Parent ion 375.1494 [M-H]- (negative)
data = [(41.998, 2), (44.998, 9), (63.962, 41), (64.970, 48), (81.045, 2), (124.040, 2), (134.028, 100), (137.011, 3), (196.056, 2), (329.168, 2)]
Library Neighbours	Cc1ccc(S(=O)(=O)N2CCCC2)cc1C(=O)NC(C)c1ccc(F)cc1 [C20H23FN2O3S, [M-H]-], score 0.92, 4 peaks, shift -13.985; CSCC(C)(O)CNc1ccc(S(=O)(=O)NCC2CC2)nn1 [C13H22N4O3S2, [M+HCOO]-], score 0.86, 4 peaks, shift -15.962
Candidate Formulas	C18H24N4O3S (-0.6 ppm), C16H18F2N8O (-1.3 ppm), C15H22F2N4O5 (+2.3 ppm), C20H25ClF4 (-3.8 ppm), C13H19F3N8O2 (-4.3 ppm); 48 CHNOPSFCl formulas within 5 ppm
Formula	C18H24N4O3S
Fragments	134.028 C4H8NO2S-; 64.970 HO2S-; 63.962 O2S-
Smiles	Cn1cc(CCCNC(=O)c2cccc(S(=O)(=O)N3CCCC3)c2)cn1
Instrument	Orbitrap ID-X
Collision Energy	60% (normalized)
